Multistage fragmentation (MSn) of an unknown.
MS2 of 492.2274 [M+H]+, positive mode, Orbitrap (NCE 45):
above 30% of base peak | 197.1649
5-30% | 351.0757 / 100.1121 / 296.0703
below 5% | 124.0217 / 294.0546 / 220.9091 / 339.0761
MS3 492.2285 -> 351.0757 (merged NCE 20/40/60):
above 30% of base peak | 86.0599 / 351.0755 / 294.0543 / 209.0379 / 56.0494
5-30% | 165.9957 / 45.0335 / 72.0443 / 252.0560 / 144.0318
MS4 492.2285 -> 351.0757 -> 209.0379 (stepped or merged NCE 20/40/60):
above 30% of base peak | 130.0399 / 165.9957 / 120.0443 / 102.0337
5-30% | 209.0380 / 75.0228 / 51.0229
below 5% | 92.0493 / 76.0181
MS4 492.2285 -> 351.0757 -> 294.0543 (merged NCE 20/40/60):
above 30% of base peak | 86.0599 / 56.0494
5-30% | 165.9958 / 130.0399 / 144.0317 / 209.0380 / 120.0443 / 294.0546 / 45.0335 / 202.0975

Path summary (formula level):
C23H34N5O5S+ -(C9H19N)-> C14H15N4O5S+ -(C2H3NO)-> C12H12N3O4S+
FORMULA	C23H33N5O5S
CLASS	Benzenoids > Benzene and substituted derivatives > Benzenesulfonamides
SMILES	C1COCCN1S(=O)(=O)c1ccc(-c2nnc(C(=O)NCCC(C)N3CCCCCC3)o2)cc1
NAME	N-[3-(AZEPAN-1-YL)BUTYL]-5-[4-(MORPHOLINE-4-SULFONYL)PHENYL]-1,3,4-OXADIAZOLE-2-CARBOXAMIDE
